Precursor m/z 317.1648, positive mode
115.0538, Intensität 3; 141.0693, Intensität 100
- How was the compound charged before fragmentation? [M+H]+
- MONOISOTOPIC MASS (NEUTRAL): 316.1576
- Candidate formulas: C21H20N2O (-0.1 ppm), C13H22ClFN6 (-1.0 ppm), C15H25ClF4 (-1.8 ppm), C18H21FN2O2 (-3.7 ppm), C8H25ClN8OS (+4.6 ppm); 17 CHNOPSFCl formulas within 5 ppm
- Determine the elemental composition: C21H20N2O
- Which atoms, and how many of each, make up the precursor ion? C21H21N2O+
- Annotate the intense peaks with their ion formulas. 141.0693 C11H9+
- Structure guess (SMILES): OCCCc1nc2ccccc2n1Cc1cccc2ccccc12
- Instrument: Orbitrap ID-X
- CE: NCE 60
